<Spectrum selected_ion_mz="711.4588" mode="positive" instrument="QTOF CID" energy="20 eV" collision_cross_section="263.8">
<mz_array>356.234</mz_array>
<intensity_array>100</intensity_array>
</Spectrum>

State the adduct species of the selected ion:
[2M+H]+
Which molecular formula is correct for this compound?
C21H29N3O2
